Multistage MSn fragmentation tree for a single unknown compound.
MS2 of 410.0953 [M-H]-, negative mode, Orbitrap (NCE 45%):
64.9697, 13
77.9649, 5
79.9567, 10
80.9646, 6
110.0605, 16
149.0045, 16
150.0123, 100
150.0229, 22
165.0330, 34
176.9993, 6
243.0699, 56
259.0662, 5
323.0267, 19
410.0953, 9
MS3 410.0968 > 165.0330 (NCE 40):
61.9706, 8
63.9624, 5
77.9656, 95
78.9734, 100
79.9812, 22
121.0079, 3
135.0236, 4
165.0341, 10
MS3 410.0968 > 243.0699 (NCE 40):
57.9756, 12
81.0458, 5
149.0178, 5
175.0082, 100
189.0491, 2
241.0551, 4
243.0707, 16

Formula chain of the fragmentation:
C16H20N5O4S2- -(C12H11N3OS)-> C4H9N2O3S-
{"formula": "C16H21N5O4S2", "smiles": "O=C(Nc1cccc2nsnc12)C1CCN(S(=O)(=O)N2CCOCC2)CC1", "name": "N-(2,1,3-BENZOTHIADIAZOL-4-YL)-1-(MORPHOLINE-4-SULFONYL)PIPERIDINE-4-CARBOXAMIDE"}
